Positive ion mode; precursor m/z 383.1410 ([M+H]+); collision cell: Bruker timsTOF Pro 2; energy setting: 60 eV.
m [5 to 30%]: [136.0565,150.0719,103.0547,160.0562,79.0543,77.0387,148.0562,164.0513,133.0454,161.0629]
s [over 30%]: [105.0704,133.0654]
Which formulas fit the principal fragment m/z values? 160.0562 C10H7FN+; 150.0719 C9H9FN+; 136.0565 C8H7FN+; 133.0654 C9H9O+; 105.0704 C8H9+; 103.0547 C8H7+; 79.0543 C6H7+; 77.0387 C6H5+. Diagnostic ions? 77.0387 = phenyl. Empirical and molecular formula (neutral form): C21H19FN2O4. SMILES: O=C(O)C(Cc1c[nH]c2cc(F)ccc12)NC(=O)C1CCOc2ccccc21.
